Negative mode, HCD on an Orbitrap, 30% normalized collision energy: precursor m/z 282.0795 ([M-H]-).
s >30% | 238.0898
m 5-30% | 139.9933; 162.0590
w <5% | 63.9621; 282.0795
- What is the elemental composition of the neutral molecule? C13H17NO4S
- In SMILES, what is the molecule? C1CCCCC1NS(=O)(=O)c1ccc(C(=O)O)cc1
